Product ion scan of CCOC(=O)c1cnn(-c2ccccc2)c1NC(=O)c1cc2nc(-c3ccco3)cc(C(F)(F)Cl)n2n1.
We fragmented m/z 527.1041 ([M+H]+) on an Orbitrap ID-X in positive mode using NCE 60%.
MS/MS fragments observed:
131.0603 0.11, 143.0602 0.09, 158.0713 0.08, 159.0555 0.09, 168.0318 0.19, 176.9915 0.13, 184.0509 0.13, 186.0665 0.48, 187.0504 0.18, 195.0428 0.09, 205.0450 0.12, 212.0459 1.00, 230.0566 0.66, 314.0150 0.63, 446.0954 0.08, 481.0634 0.13
